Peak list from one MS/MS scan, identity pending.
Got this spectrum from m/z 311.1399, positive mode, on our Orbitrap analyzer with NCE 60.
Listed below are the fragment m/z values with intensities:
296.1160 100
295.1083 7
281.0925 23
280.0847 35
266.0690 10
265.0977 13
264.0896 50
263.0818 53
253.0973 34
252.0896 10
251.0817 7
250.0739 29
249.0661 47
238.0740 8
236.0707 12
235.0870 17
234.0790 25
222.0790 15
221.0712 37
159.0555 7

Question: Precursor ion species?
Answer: [M+H]+
Question: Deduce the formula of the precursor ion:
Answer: C18H19N2O3+
Question: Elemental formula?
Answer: C18H18N2O3
Question: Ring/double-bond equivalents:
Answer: 11
Question: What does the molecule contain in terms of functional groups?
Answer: methoxy; aniline nitrogen; benzene ring; pyridine
Question: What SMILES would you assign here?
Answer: COc1ccc(-c2ccnc3c(OC)ccc(N)c23)cc1OC
